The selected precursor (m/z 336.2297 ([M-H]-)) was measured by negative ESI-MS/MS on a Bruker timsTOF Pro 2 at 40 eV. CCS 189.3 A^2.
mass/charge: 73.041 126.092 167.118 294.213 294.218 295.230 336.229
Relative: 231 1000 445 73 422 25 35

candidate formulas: C11H31N9OS (-0.7 ppm), C18H31N3O3 (+1.3 ppm), C17H36ClNO3 (-4.1 ppm), C16H28FN7 (-6.1 ppm); 16 CHNOPSFCl formulas within 10 ppm
formula: C18H31N3O3
precursor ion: C18H30N3O3-
smiles: CC(=O)NCC(=O)NCC1CCC(NC(=O)CC2CCCC2)CC1
name: 2-acetamido-N-{[(1r,4r)-4-(2-cyclopentylacetamido)cyclohexyl]methyl}acetamide
